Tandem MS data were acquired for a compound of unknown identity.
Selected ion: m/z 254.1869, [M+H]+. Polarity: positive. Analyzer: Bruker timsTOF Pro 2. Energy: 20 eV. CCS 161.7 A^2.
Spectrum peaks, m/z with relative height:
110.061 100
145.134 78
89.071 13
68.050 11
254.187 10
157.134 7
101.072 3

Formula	C13H23N3O2
Groups	amide; tertiary amine
Name	N-tert-butyl-2-{[(3,5-dimethyl-1,2-oxazol-4-yl)methyl](methyl)amino}acetamide
Smiles	Cc1noc(C)c1CN(C)CC(=O)NC(C)(C)C
